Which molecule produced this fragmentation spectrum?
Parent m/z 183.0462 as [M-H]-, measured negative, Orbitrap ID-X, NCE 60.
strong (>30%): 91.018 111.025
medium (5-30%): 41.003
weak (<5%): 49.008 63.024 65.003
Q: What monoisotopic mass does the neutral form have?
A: 184.0536
Q: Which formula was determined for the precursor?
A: C9H8FO3-
Q: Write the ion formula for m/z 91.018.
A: C6H3O-
Q: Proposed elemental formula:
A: C9H9FO3
Q: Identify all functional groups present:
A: carboxylic acid, benzene ring, aryl fluoride
Q: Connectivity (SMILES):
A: c1(OC(C)C(=O)O)cccc(F)c1
Q: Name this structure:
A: 2-(3-fluorophenoxy)propanoic acid
